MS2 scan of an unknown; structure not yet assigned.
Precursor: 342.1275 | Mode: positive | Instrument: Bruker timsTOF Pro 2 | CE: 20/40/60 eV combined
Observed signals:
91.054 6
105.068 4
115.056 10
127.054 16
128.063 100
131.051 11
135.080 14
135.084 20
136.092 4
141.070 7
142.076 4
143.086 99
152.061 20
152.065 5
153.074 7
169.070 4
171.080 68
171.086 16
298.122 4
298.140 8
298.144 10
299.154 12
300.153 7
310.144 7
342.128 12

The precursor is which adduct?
[M+H]+
Empirical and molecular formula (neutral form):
C18H19N3O2S
Substructures:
urea, benzene ring, furan, thiazole
Structure, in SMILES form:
CN(Cc1nccs1)C(=O)NC(c1cc2ccccc2o1)C1CC1
